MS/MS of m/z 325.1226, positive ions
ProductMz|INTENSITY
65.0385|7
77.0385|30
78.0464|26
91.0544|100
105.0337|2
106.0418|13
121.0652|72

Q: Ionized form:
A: [M+H]+
Q: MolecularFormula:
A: C15H20N2O4S
Q: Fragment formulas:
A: 121.0652 C8H9O+, 106.0418 C7H6O+, 91.0544 C7H7+, 78.0464 C6H6+, 77.0385 C6H5+, 65.0385 C5H5+
Q: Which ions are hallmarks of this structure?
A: 91.0544 = benzyl/tropylium; 77.0385 = phenyl
Q: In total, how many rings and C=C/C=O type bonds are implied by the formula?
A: 7
Q: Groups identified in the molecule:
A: sulfone; methoxy; benzene ring
Q: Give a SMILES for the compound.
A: CCCc1noc(C(C)S(=O)(=O)Cc2cccc(OC)c2)n1
Q: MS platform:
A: Bruker timsTOF Pro 2
Q: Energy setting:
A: 60 eV
Q: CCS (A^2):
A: 165.7
